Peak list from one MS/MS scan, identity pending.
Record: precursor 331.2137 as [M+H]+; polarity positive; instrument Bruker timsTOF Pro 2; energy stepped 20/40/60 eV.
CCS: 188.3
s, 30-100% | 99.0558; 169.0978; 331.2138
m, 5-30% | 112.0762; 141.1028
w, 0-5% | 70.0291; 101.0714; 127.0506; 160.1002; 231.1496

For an [M+H]+ ion, the uncharged species has mass 331.2137 - 1.0073 = 330.2064 Da.
Formula: C18H26N4O2, +2.6 ppm, RDBE 8 (one of 20 candidates at 10 ppm).
Identify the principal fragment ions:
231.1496 C14H19N2O+, loss of C4H8N2O
169.0978 C8H13N2O2+, loss of C10H14N2
141.1028 C7H13N2O+, loss of C11H14N2O
112.0762 C6H10NO+, loss of C12H17N3O
99.0558 C4H7N2O+, loss of C14H20N2O
Pretty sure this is O=C1CN(C(=O)CCCN2CCN(c3ccccc3)CC2)CCN1 - formula checks out as C18H26N4O2.
